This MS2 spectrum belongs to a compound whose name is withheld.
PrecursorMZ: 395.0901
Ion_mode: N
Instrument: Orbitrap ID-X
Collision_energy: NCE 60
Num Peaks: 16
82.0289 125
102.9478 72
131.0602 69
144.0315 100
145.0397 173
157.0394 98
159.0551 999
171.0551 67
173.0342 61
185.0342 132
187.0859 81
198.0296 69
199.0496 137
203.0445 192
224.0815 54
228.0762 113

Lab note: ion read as [M-H]-, so M = 395.0901 + 1.0073 = 396.0974 Da.
formula_candidates=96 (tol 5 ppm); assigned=C20H17ClN4O3; error=-3.9 ppm; rdbe=14
Candidate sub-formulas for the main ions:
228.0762 C12H10N3O2-, loss of C8H6ClNO
199.0496 C11H7N2O2-, loss of C9H9ClN2O
198.0296 C10H4N3O2-, loss of C10H12ClNO
185.0342 C10H5N2O2-, loss of C10H11ClN2O
159.0551 C9H7N2O-, loss of C11H9ClN2O2
145.0397 C8H5N2O-, loss of C12H11ClN2O2
144.0315 C8H4N2O-, loss of C12H12ClN2O2
131.0602 C8H7N2-, loss of C12H9ClN2O3
82.0289 C4H4NO-, loss of C16H12ClN3O2
Hence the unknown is O=C(Cn1c(=O)cnc2cc(C(=O)NC3CC3)ccc21)Nc1ccc(Cl)cc1, corresponding to C20H17ClN4O3.
